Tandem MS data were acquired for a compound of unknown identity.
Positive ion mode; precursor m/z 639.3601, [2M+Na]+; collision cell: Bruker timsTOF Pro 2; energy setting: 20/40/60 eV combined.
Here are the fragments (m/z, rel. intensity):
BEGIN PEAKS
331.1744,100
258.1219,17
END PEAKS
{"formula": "C15H24N4O3", "smiles": "CNC(=O)CC1(O)CCCN(C(=O)c2cn(C(C)C)cn2)C1"}
